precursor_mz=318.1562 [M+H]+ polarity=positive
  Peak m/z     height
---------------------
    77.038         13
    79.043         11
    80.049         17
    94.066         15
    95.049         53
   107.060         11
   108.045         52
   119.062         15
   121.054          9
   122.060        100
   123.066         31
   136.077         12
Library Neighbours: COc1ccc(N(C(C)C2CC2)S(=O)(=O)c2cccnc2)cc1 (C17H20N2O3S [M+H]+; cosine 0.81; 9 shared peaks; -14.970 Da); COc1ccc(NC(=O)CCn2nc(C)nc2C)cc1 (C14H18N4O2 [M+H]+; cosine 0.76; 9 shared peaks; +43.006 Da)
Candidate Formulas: C15H19N5O3 (+0.4 ppm), C10H20ClN9O (+3.1 ppm), C13H18F3N5O (+8.1 ppm), C15H19F4N3 (-8.2 ppm), C10H25FN3O5P (-8.4 ppm); 31 CHNOPSFCl formulas within 10 ppm
Formula: C15H19N5O3
Diagnostic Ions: 77.038 = phenyl
Rdbe: 9
Smiles: COc1ccc(NC(=O)Cn2nnnc2C2CCOCC2)cc1
Instrument: Bruker timsTOF Pro 2
Collision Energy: 60 eV
Ccs: 179.2
